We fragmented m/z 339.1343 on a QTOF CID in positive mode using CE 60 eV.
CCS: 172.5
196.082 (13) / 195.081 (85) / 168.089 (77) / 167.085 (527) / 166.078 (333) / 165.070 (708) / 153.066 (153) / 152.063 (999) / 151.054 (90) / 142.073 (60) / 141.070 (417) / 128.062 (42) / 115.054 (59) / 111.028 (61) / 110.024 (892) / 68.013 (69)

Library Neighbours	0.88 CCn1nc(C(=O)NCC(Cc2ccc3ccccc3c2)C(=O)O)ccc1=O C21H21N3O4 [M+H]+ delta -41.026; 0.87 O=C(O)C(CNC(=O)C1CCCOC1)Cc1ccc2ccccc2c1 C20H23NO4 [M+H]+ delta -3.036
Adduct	[M+H]+
Formula	C19H18N2O4
Fragments	195.081 C14H11O+, 167.085 C13H11+, 165.070 C13H9+, 152.063 C12H8+, 151.054 C12H7+, 141.070 C11H9+, 110.024 C5H4NO2+, 68.013 C3H2NO+
Groups	carboxylic acid, amide, benzene ring
Smiles	Cc1ocnc1C(=O)NCC(Cc1ccc2ccccc2c1)C(=O)O
Name	3-[(5-methyl-1,3-oxazol-4-yl)formamido]-2-[(naphthalen-2-yl)methyl]propanoic acid
